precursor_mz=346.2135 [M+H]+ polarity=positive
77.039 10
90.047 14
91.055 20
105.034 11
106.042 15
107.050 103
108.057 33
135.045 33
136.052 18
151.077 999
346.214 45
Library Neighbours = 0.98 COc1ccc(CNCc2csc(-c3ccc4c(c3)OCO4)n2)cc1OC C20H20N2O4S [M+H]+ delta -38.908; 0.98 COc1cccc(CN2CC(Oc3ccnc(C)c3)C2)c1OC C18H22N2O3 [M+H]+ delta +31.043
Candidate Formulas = C14H30F3N3OS (+0.2 ppm), C19H27N3O3 (+2.8 ppm), C13H29F2N3O5 (-3.8 ppm), C14H27F4N3O2 (+6.6 ppm), C16H31N3O3S (-6.9 ppm); 27 CHNOPSFCl formulas within 10 ppm
Formula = C19H27N3O3
Fragments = 151.077 C9H11O2+; 135.045 C8H7O2+; 107.050 C7H7O+
Smiles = CCc1nnc(C2CCCN(Cc3ccc(OC)c(OC)c3)C2C)o1
Instrument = Bruker timsTOF Pro 2
Collision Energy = 20/40/60 eV combined
Ccs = 187.7
